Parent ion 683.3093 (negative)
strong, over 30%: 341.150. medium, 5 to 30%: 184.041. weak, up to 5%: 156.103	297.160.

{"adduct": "[2M-H]-", "formula": "C19H22N2O4", "fragments": "341.150 C19H21N2O4-; 184.041 C11H6NO2-", "groups": "carboxylic acid; amide; benzene ring; pyridine; piperidine", "smiles": "O=C(O)CCC1CCCN(C(=O)Cn2ccc(=O)c3ccccc32)C1", "instrument": "Bruker timsTOF Pro 2", "collision_energy": "40 eV", "ccs": "253.4"}
